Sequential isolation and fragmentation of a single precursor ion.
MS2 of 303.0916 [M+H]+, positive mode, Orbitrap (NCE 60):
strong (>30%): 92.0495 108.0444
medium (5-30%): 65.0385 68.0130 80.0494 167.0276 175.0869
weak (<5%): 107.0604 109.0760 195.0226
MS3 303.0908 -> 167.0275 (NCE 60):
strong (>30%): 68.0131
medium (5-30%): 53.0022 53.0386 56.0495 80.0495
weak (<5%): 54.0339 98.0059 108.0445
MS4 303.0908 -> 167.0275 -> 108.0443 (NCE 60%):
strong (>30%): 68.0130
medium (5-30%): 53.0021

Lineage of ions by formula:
C14H15N4O2S+ -(C7H8N2O)-> C7H7N2OS+ -(CHNS)-> C6H6NO+
Q: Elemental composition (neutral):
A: C14H14N4O2S
Q: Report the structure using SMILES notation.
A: O=C(CC1CSc2nccc(=O)n21)NCc1cccnc1
